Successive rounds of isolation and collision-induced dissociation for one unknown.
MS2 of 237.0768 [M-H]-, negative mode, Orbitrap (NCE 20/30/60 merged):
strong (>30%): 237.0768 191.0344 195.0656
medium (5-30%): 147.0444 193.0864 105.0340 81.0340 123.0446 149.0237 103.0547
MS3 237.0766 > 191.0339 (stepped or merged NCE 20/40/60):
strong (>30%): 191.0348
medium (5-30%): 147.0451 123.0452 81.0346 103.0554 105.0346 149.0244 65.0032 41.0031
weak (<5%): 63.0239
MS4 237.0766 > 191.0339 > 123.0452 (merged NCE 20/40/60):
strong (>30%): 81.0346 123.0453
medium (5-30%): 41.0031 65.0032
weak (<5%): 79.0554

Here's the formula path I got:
C12H13O5- -(C2H6O)-> C10H7O4- -(C3O2)-> C7H7O2-
{"formula": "C12H14O5", "class": "Organic oxygen compounds / Organooxygen compounds", "np_class": "Polyketides; Aromatic polyketides; Aromatic polyketides with side chains", "smiles": "CCOC(=O)Cc1cc(O)cc(O)c1C(C)=O", "name": "Curvulin", "reported_from": "Pseudocochliobolus pallescens, Curvularia lunata"}
